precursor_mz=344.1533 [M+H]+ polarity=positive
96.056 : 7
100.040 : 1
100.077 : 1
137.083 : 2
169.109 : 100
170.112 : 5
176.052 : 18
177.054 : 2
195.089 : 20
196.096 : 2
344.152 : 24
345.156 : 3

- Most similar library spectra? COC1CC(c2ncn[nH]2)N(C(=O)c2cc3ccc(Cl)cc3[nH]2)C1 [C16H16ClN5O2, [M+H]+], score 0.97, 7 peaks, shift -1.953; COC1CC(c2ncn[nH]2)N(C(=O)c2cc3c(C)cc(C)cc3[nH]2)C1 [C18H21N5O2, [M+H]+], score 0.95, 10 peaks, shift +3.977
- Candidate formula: C17H18FN5O2
- Fragmentation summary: 195.089 C8H11N4O2+, 176.052 C10H7FNO+
- Report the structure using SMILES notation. COC1CC(c2ncn[nH]2)N(C(=O)c2cc3c(C)cc(F)cc3[nH]2)C1
- Instrument: Bruker timsTOF Pro 2
- CE: 20 eV
- Collision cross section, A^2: 180.9
